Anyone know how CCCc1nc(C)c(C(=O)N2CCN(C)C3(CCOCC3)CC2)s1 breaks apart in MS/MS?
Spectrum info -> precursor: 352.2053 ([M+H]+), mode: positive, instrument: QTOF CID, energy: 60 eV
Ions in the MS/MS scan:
70.996 | 10 / 77.039 | 2 (C6H5+) / 79.055 | 5 (C6H7+) / 81.071 | 5 (C6H9+) / 139.009 | 5 (C6H5NOS+) / 140.053 | 100 (C7H10NS+) / 168.048 | 61 (C8H10NOS+) / 196.067 | 18 (C9H12N2OS+) / 211.090 | 9 (C10H15N2OS+) / 225.106 | 26 (C11H17N2OS+)
